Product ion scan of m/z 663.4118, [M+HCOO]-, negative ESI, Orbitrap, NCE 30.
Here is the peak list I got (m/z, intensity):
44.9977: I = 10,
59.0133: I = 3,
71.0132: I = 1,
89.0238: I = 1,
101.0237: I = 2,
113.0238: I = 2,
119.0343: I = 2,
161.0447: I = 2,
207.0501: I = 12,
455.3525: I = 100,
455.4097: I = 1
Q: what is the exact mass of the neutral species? 618.4132. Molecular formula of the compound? C36H58O8. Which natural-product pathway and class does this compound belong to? Terpenoids / Triterpenoids. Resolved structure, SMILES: CC1(C)CCC2(C(=O)OC3OC(CO)C(O)C(O)C3O)CCC3(C)C(=CCC4C5(C)CCC(O)C(C)(C)C5CCC43C)C2C1.
